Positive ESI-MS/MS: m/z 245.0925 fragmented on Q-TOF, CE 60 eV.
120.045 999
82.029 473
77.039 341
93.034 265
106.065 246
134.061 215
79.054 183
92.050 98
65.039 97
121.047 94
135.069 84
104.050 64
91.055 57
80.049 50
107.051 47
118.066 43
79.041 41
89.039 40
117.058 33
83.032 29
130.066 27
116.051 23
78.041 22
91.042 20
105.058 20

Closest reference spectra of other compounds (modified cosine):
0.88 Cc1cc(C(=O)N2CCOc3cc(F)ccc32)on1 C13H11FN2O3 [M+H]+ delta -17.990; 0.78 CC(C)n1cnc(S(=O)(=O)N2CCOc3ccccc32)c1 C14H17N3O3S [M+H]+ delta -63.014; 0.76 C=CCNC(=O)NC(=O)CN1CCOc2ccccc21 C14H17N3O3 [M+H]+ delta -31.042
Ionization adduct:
[M+H]+
Neutral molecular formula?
C13H12N2O3
Deduce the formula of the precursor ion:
C13H13N2O3+
Give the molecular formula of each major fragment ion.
120.045 C7H6NO+, 82.029 C4H4NO+, 77.039 C6H5+
Diagnostic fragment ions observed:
77.039 = phenyl
Substructures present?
amide, benzene ring
Give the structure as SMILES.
c1c(C)noc1C(=O)N1CCOc2ccccc21
Name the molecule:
4-(3-methyl-1,2-oxazole-5-carbonyl)-3,4-dihydro-2H-1,4-benzoxazine
